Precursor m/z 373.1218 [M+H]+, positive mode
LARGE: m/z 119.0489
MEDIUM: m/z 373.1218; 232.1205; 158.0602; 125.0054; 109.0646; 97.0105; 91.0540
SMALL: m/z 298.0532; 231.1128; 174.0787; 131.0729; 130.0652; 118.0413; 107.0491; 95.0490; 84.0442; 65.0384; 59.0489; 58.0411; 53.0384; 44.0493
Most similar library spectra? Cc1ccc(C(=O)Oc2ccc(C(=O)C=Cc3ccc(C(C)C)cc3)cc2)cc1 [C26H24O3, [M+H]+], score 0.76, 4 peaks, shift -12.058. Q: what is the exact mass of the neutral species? 372.1144. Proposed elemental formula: C19H20N2O4S. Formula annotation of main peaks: 232.1205 C13H16N2O2+, 158.0602 C10H8NO+, 125.0054 C6H5OS+, 97.0105 C5H5S+, 91.0540 C7H7+. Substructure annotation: sulfone; methoxy; benzene ring. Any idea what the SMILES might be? COCCNc1oc(-c2ccccc2C)nc1S(=O)(=O)c1ccccc1. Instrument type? Orbitrap ID-X. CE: merged NCE 15/20/60.
